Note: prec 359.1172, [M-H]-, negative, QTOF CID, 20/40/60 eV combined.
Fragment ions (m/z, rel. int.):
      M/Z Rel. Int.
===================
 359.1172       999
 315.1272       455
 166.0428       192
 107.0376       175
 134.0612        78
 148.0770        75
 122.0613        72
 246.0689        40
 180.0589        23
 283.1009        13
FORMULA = C19H21ClN2O3
GROUPS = carboxylic acid; methoxy; tertiary amine; aniline nitrogen; benzene ring; piperazine; aryl chloride
SMILES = COc1ccccc1N1CCN(Cc2c(Cl)cccc2C(=O)O)CC1
